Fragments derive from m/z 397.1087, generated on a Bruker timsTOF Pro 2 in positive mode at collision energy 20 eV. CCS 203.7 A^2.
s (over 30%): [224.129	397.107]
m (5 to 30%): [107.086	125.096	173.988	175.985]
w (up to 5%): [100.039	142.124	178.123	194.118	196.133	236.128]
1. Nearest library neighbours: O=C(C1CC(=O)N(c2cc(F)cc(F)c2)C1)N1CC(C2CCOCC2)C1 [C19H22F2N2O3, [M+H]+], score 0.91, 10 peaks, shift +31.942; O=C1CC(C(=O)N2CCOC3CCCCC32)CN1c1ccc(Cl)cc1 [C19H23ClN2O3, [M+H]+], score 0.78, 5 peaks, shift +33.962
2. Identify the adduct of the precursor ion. [M+H]+
3. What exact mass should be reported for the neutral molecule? 396.1007
4. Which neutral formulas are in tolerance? C14H25Cl2F3N2OS (-0.6 ppm), C19H22Cl2N2O3 (+1.7 ppm), C24H17N2O2P (-3.4 ppm), C12H24ClF3N4OS2 (-4.5 ppm); 197 CHNOPSFCl formulas within 10 ppm
5. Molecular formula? C19H22Cl2N2O3
6. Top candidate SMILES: O=C(C1CC(=O)N(c2cc(Cl)cc(Cl)c2)C1)N1CC(C2CCOCC2)C1
7. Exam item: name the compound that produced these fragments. 1-(3,5-dichlorophenyl)-4-[3-(oxan-4-yl)azetidine-1-carbonyl]pyrrolidin-2-one
